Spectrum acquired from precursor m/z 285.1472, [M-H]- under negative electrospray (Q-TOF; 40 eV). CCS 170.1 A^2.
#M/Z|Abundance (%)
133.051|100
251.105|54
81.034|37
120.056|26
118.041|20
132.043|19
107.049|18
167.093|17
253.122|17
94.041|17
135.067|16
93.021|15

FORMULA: C14H18N6O
SMILES: N#Cc1cc(CN2CC(OC)CC2c2ncn[nH]2)cn1C
